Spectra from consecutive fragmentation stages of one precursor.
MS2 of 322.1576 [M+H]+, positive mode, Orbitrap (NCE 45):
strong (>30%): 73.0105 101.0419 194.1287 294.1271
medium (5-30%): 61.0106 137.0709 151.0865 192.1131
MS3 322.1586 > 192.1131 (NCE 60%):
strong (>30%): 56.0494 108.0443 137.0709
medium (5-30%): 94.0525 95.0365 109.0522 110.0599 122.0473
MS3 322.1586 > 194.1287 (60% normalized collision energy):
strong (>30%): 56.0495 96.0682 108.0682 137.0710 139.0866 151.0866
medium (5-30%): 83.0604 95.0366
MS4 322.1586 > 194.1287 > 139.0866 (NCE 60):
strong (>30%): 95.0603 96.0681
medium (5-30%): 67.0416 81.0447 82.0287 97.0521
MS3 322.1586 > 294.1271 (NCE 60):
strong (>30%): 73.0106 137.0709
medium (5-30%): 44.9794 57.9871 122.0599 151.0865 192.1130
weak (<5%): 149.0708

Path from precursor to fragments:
C16H24N3O2S+ -(C6H10OS)-> C10H14N3O+
C16H24N3O2S+ -(C6H8OS)-> C10H16N3O+ -(C3H5N)-> C7H11N2O+
C16H24N3O2S+ -(C2H4)-> C14H20N3O2S+
formula	C16H23N3O2S
smiles	COc1cncc(N2CCN(C(=O)C3(SC)CCC3)CC2)c1
